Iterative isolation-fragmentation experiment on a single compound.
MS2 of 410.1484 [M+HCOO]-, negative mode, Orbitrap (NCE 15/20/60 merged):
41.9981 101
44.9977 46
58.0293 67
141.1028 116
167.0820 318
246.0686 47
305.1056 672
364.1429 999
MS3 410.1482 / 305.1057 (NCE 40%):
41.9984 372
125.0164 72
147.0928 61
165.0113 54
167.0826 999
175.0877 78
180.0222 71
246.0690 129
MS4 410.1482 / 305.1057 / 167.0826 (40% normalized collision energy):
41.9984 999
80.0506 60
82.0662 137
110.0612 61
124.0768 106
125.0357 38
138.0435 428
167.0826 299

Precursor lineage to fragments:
C19H25ClN3O5-, minus C3H7NO3 gives C16H18ClN2O2-, minus C8H7Cl gives C8H11N2O2-
{"formula": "C18H24ClN3O3", "smiles": "CNC(=O)C1(NC(=O)CC(NC(C)=O)c2ccc(Cl)cc2)CCCC1"}
